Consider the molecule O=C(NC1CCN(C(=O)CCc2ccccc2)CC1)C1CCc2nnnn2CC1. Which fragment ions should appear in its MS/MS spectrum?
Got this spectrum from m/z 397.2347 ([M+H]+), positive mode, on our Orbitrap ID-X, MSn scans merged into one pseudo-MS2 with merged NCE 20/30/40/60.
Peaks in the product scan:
BEGIN PEAKS
397.2340|19 (C21H29N6O2+),
265.1774|12 (C12H21N6O+),
216.1384|27 (C14H18NO+),
214.1228|16 (C14H16NO+),
156.1131|12,
137.0709|22 (C7H9N2O+),
112.0756|33 (C6H10NO+),
105.0698|47 (C8H9+),
84.0807|100 (C5H10N+),
82.0650|44 (C5H8N+),
56.0494|23 (C3H6N+),
55.0542|17 (C4H7+)
END PEAKS
